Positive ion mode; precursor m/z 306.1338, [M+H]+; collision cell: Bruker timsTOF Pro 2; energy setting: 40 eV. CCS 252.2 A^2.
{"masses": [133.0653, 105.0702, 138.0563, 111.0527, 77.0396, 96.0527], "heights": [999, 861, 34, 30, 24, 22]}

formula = C16H19NO5
smiles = O=C(NC1CCOc2ccccc21)C1=CC(O)C(O)C(O)C1
name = (3R,4S,5R)-N-(3,4-dihydro-2H-1-benzopyran-4-yl)-3,4,5-trihydroxycyclohex-1-ene-1-carboxamide
